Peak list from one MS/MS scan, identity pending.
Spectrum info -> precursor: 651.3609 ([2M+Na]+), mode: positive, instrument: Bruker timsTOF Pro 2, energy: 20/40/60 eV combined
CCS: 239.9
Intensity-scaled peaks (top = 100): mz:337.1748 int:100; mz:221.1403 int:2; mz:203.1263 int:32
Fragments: 337.1748 C16H22N6NaO+, 203.1263 C9H16N4Na+
Formula: C16H22N6O
Rdbe: 9
Groups: tertiary amine; urea; pyridine; piperazine; imidazole
Smiles: CCN1CCN(C(=O)Nc2cnccc2C)CC1c1ncc[nH]1
